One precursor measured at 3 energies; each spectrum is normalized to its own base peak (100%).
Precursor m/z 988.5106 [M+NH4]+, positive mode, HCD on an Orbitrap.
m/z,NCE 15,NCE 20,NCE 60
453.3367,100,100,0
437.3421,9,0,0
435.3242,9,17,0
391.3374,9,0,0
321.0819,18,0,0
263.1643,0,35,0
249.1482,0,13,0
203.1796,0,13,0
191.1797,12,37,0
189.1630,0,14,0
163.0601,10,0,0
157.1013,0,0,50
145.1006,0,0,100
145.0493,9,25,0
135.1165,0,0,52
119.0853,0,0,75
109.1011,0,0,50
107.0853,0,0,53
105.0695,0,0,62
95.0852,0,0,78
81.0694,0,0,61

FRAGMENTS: 321.0819 C12H17O10+, 145.0493 C6H9O4+
FORMULA: C48H74O20
SMILES: OC1C(CO)OC(OC2C(OC3CCC4(C)C(CCC5(C)C4CC=C4C6CC(C)(C)C(OC7OC(CO)C(O)C(O)C7O)CC6(C(=O)O)C=CC45C)C3(C)C)OC(C(=O)O)C(O)C2O)C(O)C1O
